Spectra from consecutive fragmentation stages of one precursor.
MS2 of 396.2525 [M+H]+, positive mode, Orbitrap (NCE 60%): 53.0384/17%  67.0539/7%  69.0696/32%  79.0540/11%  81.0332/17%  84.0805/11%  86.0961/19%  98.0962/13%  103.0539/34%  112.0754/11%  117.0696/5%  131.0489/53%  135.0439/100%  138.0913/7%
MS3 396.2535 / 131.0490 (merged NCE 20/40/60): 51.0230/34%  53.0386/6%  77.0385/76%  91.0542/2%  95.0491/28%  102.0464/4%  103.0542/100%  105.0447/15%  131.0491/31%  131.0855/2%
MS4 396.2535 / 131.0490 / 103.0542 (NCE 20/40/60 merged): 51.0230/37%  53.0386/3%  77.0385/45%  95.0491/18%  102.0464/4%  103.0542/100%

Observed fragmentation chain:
C25H34NO3+, minus C16H27NO2 gives C9H7O+, minus CO gives C8H7+
Determine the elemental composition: C25H33NO3. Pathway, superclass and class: Alkaloids > Lysine alkaloids. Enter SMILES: O=C(C=CC=CCCCCCCC=Cc1ccc2c(c1)OCO2)N1CCCCC1. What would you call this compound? Piperchabamide c.
